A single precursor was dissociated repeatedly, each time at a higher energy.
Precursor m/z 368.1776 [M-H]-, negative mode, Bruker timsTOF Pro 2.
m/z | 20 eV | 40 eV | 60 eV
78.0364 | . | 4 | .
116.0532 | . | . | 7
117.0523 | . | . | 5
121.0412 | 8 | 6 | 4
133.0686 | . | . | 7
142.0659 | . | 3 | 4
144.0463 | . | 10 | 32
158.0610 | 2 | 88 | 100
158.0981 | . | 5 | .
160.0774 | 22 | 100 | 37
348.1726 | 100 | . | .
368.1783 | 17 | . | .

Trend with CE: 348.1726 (C21H22N3O2-) dominant early, 158.0610 (C10H8NO-) dominant late.
{"fragments": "348.1726 C21H22N3O2-, 158.0610 C10H8NO-", "formula": "C21H24FN3O2", "smiles": "CC(Cc1ccccc1F)C(=O)NC1CCN(C(=O)c2ccncc2)CC1"}
